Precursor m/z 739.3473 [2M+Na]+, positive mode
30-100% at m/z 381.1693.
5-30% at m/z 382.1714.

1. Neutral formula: C22H22N4O
2. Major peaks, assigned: 381.1693 C22H22N4NaO+
3. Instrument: Bruker timsTOF Pro 2
4. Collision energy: 60 eV
5. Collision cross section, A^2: 265.2
